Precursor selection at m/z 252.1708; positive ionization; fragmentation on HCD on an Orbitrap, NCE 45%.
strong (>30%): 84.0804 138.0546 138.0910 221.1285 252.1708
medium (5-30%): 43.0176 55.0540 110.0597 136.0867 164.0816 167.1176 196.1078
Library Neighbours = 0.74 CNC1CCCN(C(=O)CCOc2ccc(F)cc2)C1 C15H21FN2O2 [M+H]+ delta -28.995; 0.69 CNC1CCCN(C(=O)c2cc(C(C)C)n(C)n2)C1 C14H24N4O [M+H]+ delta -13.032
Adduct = [M+H]+
Neutral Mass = 251.1634
Candidate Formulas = C13H21N3O2 (+0.6 ppm), C10H22FN3O3 (-4.0 ppm), C8H22ClN7 (+4.0 ppm)
Formula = C13H21N3O2
Fragments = 221.1285 C12H17N2O2+; 138.0910 C8H12NO+; 84.0804 C5H10N+
Groups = amide, secondary amine, pyrrolidine
Smiles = CNCC1CCCN1C(=O)CCc1cc(C)on1
